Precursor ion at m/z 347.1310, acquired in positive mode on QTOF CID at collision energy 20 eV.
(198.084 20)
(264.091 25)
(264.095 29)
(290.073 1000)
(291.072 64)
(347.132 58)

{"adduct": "[M+Na]+", "neutral_mass": "324.1409", "formula": "C12H19F3N4O3", "fragments": "290.073 C9H12F3N3NaO3+", "smiles": "CN(C)C(=O)CN(CC(=O)NC(=O)NC1CC1)CC(F)(F)F"}
